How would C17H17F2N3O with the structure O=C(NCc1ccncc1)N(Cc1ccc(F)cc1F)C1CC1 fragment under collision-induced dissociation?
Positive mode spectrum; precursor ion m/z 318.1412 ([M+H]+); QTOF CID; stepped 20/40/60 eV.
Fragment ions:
Abundant | 127.036 [C7H5F2+], 135.056 [C7H7N2O+], 318.142 [C17H18F2N3O+]
Less abundant | 93.058, 107.061, 184.094 [C10H12F2N+]
Low abundance | 80.051, 92.051
